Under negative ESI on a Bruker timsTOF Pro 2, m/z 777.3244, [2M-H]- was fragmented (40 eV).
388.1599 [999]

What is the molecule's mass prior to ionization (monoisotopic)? 389.1663
Formula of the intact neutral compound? C19H21F2N5O2
